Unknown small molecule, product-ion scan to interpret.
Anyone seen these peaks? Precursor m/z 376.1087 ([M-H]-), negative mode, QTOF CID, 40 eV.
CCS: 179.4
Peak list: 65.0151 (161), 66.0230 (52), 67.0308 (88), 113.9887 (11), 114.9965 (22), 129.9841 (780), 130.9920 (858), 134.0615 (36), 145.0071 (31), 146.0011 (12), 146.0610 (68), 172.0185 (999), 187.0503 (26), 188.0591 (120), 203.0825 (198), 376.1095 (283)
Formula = C16H19N5O4S
Smiles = C1CN(S(=O)(=O)c2cc[nH]n2)CCN1C(=O)c1cccc(C(=O)NC)c1
